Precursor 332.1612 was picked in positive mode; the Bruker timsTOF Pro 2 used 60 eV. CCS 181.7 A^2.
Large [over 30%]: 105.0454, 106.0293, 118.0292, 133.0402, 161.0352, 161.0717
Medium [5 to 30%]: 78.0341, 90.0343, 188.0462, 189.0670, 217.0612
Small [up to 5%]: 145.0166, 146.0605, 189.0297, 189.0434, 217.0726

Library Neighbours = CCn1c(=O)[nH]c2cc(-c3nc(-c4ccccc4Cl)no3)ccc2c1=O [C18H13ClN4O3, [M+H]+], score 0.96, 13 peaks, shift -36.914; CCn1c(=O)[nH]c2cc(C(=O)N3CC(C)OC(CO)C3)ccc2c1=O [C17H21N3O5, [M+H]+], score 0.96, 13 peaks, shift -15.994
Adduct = [M+H]+
Candidate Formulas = C18H17N7 (-1.9 ppm), C17H21N3O4 (+2.2 ppm), C15H26FN3S2 (-3.9 ppm), C9H26ClN7O2S (-5.4 ppm), C18H22FN3S (+6.3 ppm); 44 CHNOPSFCl formulas within 10 ppm
Formula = C17H21N3O4
Precursor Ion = C17H22N3O4+
Smiles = CCC1COCCN1C(=O)c1ccc2c(=O)n(CC)c(=O)[nH]c2c1
